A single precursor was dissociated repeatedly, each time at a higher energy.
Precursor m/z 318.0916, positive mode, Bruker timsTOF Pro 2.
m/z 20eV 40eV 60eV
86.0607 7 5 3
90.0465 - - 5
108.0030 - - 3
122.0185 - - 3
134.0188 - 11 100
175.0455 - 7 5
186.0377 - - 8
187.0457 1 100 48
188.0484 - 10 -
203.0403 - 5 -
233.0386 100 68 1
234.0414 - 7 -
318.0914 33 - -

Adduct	[M+H]+
Fragments	233.0386 C11H9N2O2S+, 187.0457 C11H9NS+
Formula	C15H15N3O3S
Smiles	O=C1CCCN1CCc1nc(-c2ccc([N+](=O)[O-])cc2)cs1
